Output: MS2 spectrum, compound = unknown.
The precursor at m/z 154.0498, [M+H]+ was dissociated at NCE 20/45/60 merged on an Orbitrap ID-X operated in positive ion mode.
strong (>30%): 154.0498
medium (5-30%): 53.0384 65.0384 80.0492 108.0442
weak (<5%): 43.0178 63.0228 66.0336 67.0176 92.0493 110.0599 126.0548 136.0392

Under [M+H]+, neutral M equals 154.0498 - 1.0073 = 153.0425 Da.
2 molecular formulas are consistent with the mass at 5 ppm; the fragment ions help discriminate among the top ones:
C7H7NO3 -0.5 ppm, 100%
C5H9F2NS +1.0 ppm, 15%
C5H9F2NS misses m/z 108.0442; C7H7NO3 gets it as C6H6NO+.
The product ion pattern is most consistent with C7H7NO3 (mass error -0.5 ppm, RDBE 5).
Subformula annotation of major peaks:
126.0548 C6H8NO2+, loss of carbon monoxide (CO)
108.0442 C6H6NO+, loss of formic acid (or H2O + CO) (CH2O2)
92.0493 C6H6N+, loss of CH2O3
80.0492 C5H6N+, loss of C2H2O3
66.0336 C4H4N+, loss of C3H4O3
Interpreted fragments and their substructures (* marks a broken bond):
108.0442 *c1c[nH]c(=O)cc1C
Output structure Cc1cc(=O)[nH]cc1C(=O)O, formula C7H7NO3.
